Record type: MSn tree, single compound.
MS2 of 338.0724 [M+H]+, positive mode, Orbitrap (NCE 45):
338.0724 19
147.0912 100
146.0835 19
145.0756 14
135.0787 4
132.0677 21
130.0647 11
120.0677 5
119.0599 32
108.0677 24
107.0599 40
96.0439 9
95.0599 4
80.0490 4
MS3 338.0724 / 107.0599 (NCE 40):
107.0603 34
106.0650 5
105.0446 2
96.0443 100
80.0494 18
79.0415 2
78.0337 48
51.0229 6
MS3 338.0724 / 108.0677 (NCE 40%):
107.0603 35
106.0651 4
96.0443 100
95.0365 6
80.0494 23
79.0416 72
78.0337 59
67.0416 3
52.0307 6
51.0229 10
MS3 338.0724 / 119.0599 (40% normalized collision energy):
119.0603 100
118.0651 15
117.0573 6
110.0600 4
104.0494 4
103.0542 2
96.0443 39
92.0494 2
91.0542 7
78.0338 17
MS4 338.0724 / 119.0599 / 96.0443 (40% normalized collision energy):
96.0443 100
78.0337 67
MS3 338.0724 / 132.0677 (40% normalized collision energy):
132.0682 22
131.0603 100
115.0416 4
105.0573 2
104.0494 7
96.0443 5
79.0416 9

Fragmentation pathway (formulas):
C15H17ClN3O2S+, minus C9H10ClNO2S gives C6H7N2+
C15H17ClN3O2S+, minus C9H9ClNO2S gives C6H8N2+
C15H17ClN3O2S+, minus C8H10ClNO2S gives C7H7N2+
C15H17ClN3O2S+, minus C7H9ClNO2S gives C8H8N2+
FORMULA	C15H16ClN3O2S
SMILES	O=S(=O)(NC1CCN(c2ccccn2)C1)c1cccc(Cl)c1
